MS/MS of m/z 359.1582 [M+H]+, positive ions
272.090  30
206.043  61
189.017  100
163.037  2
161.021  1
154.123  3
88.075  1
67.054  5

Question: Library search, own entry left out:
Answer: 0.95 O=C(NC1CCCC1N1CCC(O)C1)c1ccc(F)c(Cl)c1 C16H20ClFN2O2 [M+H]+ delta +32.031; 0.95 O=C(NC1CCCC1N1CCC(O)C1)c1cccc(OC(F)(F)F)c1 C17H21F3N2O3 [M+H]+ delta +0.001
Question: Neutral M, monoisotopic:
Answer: 358.1504
Question: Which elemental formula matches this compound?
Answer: C17H21F3N2O3
Question: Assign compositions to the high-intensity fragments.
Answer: 272.090 C13H13F3NO2+, 206.043 C8H7F3NO2+, 189.017 C8H4F3O2+
Question: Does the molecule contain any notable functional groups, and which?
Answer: amide, alcohol, tertiary amine, benzene ring, pyrrolidine, trifluoromethyl
Question: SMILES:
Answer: O=C(NC1CCCC1N1CCC(O)C1)c1ccc(OC(F)(F)F)cc1
Question: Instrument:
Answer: Bruker timsTOF Pro 2
Question: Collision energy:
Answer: 40 eV
Question: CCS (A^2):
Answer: 184.6
